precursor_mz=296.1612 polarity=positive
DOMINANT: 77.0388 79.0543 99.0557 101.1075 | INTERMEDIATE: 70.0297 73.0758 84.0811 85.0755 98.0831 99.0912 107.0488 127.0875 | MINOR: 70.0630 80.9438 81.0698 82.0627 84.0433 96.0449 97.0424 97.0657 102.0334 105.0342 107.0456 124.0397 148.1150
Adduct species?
[M+H]+
Neutral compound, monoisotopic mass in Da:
295.1532
So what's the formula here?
C14H21N3O4
List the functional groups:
carboxylic acid, amide, urea
Structure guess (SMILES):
NC(=O)N1CCCN(C(=O)C2(C(=O)O)CC=CCC2)CC1
Name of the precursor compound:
1-(4-carbamoyl-1,4-diazepane-1-carbonyl)cyclohex-3-ene-1-carboxylic acid
Which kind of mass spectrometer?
Bruker timsTOF Pro 2
CE:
60 eV
CCS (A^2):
160.3
